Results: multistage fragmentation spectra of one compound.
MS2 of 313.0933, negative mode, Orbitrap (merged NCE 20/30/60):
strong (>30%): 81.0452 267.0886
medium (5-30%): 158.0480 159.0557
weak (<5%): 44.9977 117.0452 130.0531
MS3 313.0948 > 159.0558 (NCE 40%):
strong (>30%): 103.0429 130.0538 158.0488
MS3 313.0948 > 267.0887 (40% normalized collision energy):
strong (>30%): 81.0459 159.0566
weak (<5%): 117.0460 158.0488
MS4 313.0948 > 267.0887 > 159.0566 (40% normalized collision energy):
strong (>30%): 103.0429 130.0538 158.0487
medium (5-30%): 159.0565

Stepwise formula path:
C15H13N4O4- -(C6H6N2O3)-> C9H7N2O-
C15H13N4O4- -(CH2O2)-> C14H11N4O2- -(C5H4N2O)-> C9H7N2O-
Question: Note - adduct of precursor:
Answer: [M+HCOO]-
Question: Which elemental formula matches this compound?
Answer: C14H12N4O2
Question: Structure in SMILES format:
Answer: Cc1[nH]ncc1C(=O)Nc1cccc(-c2cnco2)c1
